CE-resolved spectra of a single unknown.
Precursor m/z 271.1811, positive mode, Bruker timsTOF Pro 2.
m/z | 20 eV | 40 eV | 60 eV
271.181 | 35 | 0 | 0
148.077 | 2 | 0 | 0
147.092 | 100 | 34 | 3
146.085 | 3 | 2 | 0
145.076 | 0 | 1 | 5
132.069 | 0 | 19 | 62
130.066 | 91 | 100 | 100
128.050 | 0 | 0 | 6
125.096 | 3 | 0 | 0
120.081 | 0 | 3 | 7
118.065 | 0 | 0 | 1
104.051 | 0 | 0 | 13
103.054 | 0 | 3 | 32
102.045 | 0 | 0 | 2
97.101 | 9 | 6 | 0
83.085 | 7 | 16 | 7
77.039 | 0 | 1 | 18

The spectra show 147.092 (C9H11N2+) as the strongest signal at low energy, with 130.066 (C9H8N+) taking its place at high energy.
Adduct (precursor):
[M+H]+
Fragment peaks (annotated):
147.092 C9H11N2+, 132.069 C8H8N2+, 130.066 C9H8N+, 104.051 C7H6N+, 83.085 C6H11+, 77.039 C6H5+
Which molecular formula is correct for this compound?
C17H22N2O
Proper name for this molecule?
N-(2-methyl-1H-indol-3-yl)-2-(1-methylcyclopentyl)acetamide
Q: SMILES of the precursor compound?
Cc1[nH]c2ccccc2c1NC(=O)CC1(C)CCCC1
